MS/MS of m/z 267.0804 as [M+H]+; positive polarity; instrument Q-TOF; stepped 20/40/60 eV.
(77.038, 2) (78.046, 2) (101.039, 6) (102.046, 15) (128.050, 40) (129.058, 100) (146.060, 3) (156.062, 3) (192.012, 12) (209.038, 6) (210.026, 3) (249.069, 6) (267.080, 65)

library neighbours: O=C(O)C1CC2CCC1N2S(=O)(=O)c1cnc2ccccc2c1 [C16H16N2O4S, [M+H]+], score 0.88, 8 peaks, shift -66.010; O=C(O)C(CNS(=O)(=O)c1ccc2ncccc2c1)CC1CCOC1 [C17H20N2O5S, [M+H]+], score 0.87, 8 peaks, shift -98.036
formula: C12H14N2O3S
fragments: 249.069 C12H13N2O2S+; 209.038 C9H9N2O2S+; 192.012 C9H6NO2S+; 129.058 C9H7N+; 128.050 C9H6N+
neutral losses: H2O (water) to 249.069
smiles: CC(O)CNS(=O)(=O)c1cccc2ccncc12
name: N-[(2R)-2-hydroxypropyl]isoquinoline-8-sulfonamide
